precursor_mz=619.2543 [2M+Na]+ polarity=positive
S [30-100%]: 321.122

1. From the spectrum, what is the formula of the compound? C17H18N2O3
2. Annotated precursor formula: C34H36N4NaO6+
3. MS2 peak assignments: 321.122 C17H18N2NaO3+
4. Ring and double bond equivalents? 10
5. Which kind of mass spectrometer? Bruker timsTOF Pro 2
6. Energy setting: 20/40/60 eV combined
7. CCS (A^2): 233.2
